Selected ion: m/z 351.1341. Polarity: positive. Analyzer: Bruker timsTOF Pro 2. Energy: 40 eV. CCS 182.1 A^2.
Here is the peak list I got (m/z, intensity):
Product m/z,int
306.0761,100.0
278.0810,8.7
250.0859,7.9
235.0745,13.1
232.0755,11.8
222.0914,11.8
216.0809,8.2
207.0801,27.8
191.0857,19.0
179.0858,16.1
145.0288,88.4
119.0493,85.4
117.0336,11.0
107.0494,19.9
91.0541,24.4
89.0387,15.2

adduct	[M+H]+
candidate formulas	C10H22ClF3N6S (+0.3 ppm), C20H18N2O4 (+0.5 ppm), C9H23FN4O7S (-0.9 ppm), C11H23N6O3PS (-6.2 ppm); 89 CHNOPSFCl formulas within 10 ppm
formula	C20H18N2O4
name	N-{[3-(ethylcarbamoyl)phenyl]methyl}-1-oxo-1H-isochromene-3-carboxamide
smiles	CCNC(=O)c1cccc(CNC(=O)c2cc3ccccc3c(=O)o2)c1
